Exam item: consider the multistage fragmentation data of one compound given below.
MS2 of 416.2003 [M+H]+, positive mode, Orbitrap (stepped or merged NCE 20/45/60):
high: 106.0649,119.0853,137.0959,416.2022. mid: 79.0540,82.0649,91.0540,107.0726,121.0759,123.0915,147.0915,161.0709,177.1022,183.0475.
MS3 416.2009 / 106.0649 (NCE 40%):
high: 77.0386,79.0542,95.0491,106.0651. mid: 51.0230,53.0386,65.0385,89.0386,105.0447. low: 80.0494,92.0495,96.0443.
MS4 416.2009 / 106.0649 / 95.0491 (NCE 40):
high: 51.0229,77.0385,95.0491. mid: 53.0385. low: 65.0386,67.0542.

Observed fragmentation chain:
C22H30N3O3S+, minus C15H22N2O3S gives C7H8N+
Formula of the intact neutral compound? C22H29N3O3S
Annotation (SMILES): Cc1cc(C)c(S(=O)(=O)N2CCC(C(=O)NCc3ccc(C)nc3)CC2)c(C)c1
